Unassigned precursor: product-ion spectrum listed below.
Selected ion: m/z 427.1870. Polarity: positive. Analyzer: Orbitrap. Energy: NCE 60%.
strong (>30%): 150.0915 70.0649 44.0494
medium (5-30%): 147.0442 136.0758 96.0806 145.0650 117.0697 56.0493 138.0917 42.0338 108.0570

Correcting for [M+H]+, the parent compound comes out at 427.1870 - 1.0073 = 426.1797 Da.
Exam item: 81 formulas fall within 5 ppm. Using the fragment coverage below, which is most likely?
C16H26N8O4S -0.1 ppm, 100%
C23H26N2O6 +1.5 ppm, 100%
C24H22N6O2 -1.6 ppm, 100%
Tie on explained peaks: C23H26N2O6 vs C24H22N6O2. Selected C23H26N2O6 at +1.5 ppm, RDBE 12.
Main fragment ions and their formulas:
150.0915 C9H12NO+, loss of C14H15NO5
147.0442 C9H7O2+, loss of C14H20N2O4
145.0650 C10H9O+, loss of C13H18N2O5
136.0758 C8H10NO+, loss of C15H17NO5
96.0806 C6H10N+, loss of C17H17NO6
70.0649 C4H8N+, loss of C19H19NO6
44.0494 C2H6N+, loss of C21H21NO6
Putative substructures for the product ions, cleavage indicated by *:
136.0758 *CN(*)c1ccc(OC)cc1
Class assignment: Organoheterocyclic compounds > Piperidines > Phenylpiperidines
The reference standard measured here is Panamesine, C23H26N2O6, COc1ccc(N2CC(CN3CCC(O)(c4ccc5c(c4)OCO5)CC3)OC2=O)cc1.
